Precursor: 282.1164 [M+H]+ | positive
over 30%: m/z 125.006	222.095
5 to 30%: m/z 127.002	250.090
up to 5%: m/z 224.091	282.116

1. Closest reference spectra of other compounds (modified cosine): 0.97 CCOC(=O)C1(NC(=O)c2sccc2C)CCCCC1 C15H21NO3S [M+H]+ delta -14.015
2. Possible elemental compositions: C7H19N7OS2 (-0.5 ppm), C12H13F2N5O (+1.1 ppm), C14H19NO3S (+2.0 ppm), C15H12FN5 (+5.2 ppm); 19 CHNOPSFCl formulas within 10 ppm
3. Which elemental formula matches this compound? C14H19NO3S
4. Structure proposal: COC(=O)C1(NC(=O)c2sccc2C)CCCCC1
5. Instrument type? Bruker timsTOF Pro 2
6. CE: 20 eV
7. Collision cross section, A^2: 159.6
